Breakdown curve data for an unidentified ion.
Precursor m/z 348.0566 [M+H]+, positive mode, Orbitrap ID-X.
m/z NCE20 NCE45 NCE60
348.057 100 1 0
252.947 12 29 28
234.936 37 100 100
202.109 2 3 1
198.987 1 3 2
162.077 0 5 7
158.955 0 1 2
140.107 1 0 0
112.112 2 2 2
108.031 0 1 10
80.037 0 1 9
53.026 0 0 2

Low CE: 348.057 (C12H19IN3O+) most intense. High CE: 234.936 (C5H4IN2O+) most intense.
Formula: C12H18IN3O
Smiles: CC1CC(C)CN(C(=O)c2nn(C)cc2I)C1
